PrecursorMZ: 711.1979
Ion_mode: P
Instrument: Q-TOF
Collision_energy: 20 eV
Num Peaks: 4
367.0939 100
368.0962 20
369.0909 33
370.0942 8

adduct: [2M+Na]+
formula: C17H17ClN4O2
rdbe: 11
